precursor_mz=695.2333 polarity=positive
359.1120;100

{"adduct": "[2M+Na]+", "formula": "C18H16N4O3", "fragments": "359.1120 C18H16N4NaO3+", "instrument": "Bruker timsTOF Pro 2", "collision_energy": "20 eV", "ccs": "268.6"}
